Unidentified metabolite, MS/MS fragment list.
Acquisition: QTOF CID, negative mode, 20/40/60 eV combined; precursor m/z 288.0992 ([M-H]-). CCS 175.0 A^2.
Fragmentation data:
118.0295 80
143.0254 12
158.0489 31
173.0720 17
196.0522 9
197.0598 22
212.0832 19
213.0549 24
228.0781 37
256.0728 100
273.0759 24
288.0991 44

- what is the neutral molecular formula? C14H15N3O4
- Structure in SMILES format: n1[nH]c(C(=O)NCC(=O)OC)cc1-c1ccc(OC)cc1
- Compound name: methyl 2-{[3-(4-methoxyphenyl)-1H-pyrazol-5-yl]formamido}acetate
